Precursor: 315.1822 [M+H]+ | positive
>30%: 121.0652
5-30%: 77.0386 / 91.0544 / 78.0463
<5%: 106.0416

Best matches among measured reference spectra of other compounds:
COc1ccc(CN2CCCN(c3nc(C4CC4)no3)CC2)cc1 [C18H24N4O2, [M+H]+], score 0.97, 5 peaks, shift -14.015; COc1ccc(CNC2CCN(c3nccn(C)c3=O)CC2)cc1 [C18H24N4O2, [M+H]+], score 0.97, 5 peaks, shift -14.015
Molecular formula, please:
C17H22N4O2
Identify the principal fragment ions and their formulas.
121.0652 C8H9O+; 91.0544 C7H7+; 77.0386 C6H5+
Putative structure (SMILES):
COc1ccc(Cn2cc(C(=O)N3CCC(CN)C3)cn2)cc1
Which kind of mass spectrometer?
Bruker timsTOF Pro 2
Energy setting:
60 eV
Collision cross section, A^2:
182.9
